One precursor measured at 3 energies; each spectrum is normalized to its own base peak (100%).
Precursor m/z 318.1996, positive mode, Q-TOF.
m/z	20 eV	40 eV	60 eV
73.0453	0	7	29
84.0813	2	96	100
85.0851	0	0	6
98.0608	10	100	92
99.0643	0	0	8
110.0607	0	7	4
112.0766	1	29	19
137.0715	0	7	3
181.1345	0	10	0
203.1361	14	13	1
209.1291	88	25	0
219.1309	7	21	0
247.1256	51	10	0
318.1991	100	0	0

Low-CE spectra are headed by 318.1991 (C15H26F2N3O2+); high-CE spectra are headed by 84.0813 (C5H10N+).
Ion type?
[M+H]+
Interpreted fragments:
247.1256 C11H17F2N2O2+, 219.1309 C10H17F2N2O+, 209.1291 C11H17N2O2+, 203.1361 C10H17F2N2+, 112.0766 C6H10NO+, 98.0608 C5H8NO+, 84.0813 C5H10N+, 73.0453 C4H6F+
What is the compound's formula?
C15H25F2N3O2
Elucidated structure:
CCC(NC(=O)C1CCCN(C(=O)N2CCCC2)C1)C(F)F
